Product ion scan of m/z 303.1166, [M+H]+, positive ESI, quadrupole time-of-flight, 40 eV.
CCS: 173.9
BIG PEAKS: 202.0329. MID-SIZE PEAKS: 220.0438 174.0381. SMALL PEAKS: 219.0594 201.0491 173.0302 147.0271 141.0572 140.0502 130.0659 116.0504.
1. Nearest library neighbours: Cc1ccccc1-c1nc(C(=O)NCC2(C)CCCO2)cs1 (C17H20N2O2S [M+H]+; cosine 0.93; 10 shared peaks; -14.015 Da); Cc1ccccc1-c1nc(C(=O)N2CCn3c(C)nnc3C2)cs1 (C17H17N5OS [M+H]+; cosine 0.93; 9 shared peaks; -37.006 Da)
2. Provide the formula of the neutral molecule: C16H18N2O2S
3. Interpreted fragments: 202.0329 C11H8NOS+, 174.0381 C10H8NS+
4. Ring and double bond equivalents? 9
5. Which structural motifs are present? amide; alcohol; benzene ring; thiazole
6. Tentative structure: Cc1ccccc1-c1nc(C(=O)NC2CCC(O)C2)cs1
